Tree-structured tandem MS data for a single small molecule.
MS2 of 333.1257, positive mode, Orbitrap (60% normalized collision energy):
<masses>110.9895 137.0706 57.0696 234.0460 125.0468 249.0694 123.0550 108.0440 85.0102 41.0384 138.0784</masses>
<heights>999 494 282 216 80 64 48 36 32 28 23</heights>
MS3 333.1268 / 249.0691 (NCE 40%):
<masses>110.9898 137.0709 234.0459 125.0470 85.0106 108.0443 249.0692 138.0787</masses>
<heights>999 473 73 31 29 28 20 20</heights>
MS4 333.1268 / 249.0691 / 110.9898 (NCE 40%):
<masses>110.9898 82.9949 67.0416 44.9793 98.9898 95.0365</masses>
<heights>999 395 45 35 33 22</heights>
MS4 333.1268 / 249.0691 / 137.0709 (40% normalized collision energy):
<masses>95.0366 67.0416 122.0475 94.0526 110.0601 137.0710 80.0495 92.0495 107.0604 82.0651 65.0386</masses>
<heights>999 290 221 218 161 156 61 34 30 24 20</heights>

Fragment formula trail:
C17H21N2O3S+, minus C5H8O gives C12H13N2O2S+, minus C7H10N2O gives C5H3OS+
C17H21N2O3S+, minus C5H8O gives C12H13N2O2S+, minus C5H4OS gives C7H9N2O+
Question: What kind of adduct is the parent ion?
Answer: [M+H]+
Question: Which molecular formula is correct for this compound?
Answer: C17H20N2O3S
Question: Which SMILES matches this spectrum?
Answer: c1csc(C(=O)Nc2ccc(NC(=O)CCCC)c(OC)c2)c1
